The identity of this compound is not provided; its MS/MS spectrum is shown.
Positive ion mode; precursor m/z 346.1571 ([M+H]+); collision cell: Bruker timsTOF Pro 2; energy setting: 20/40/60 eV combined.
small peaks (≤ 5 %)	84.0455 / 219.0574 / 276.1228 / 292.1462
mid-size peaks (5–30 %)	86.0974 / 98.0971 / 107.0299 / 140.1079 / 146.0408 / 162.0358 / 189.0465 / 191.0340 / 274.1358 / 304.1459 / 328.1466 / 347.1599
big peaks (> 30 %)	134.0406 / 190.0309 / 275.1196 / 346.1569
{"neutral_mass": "345.1489", "precursor_ion": "C18H21FN3O3+", "fragments": "328.1466 C18H19FN3O2+; 190.0309 C10H5FNO2+; 162.0358 C9H5FNO+; 146.0408 C9H5FN+; 140.1079 C8H14NO+; 134.0406 C8H5FN+", "neutral_losses": "H2O (water) to 328.1466", "formula": "C18H20FN3O3", "groups": "amide; lactam; phenol; benzene ring; pyridine; aryl fluoride", "smiles": "O=C1CCN(C(=O)c2cc3cc(F)ccc3nc2O)CCCCCN1", "name": "5-(6-fluoro-2-hydroxyquinoline-3-carbonyl)-1,5-diazecan-2-one"}
